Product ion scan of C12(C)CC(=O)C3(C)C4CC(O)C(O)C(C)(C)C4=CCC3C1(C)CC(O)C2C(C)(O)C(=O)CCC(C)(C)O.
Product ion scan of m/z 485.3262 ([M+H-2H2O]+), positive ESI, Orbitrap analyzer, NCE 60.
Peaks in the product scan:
[95.0851, 1.000], [69.0695, 0.904], [123.0800, 0.785], [133.1007, 0.731], [113.0957, 0.662], [91.0538, 0.651], [107.0852, 0.631], [149.0957, 0.574], [135.0801, 0.561], [105.0695, 0.495], [119.0852, 0.486], [81.0694, 0.452]
